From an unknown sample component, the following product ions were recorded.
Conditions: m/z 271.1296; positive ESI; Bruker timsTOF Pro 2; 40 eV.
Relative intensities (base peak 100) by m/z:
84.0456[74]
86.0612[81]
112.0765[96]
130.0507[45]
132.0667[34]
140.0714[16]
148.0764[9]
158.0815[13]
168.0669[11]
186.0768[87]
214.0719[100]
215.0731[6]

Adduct [M+H]+ -> M = 271.1296 - 1.0073 = 270.1223 Da
For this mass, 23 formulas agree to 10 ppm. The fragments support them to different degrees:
C12H18N2O5 +2.8 ppm, 99%
C10H20F2N2O2S +3.6 ppm, 89%
C7H19ClN6O3 +6.0 ppm, 56%
C10H15FN6O2 -6.4 ppm, 51%
C13H19FN2OS +7.8 ppm, 78%
Most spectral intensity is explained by C12H18N2O5; it sits at +2.8 ppm with RDBE 5.
Observed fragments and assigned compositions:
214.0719 C9H12NO5+, loss of C3H7N
186.0768 C8H12NO4+, loss of C4H7NO
158.0815 C7H12NO3+, loss of C5H7NO2
140.0714 C7H10NO2+, loss of C5H9NO3
132.0667 C5H10NO3+, loss of C7H9NO2
130.0507 C5H8NO3+, loss of C7H11NO2
112.0765 C6H10NO+, loss of C6H9NO4
86.0612 C4H8NO+, loss of C8H11NO4
84.0456 C4H6NO+, loss of C8H13NO4
Fragmentation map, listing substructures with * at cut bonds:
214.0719 *C(=O)CC(*)C(=O)N1CCOC(C(=O)O)C1
140.0714 *C(=O)C1CC(=O)N(CC)C1
132.0667 *N1CCOC(C(=O)O)C1
130.0507 *N1CCOC(C(=O)O)C1
The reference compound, C1COC(C(=O)O)CN1C(=O)C1CC(=O)N(CC)C1, has the formula C12H18N2O5.
Stereo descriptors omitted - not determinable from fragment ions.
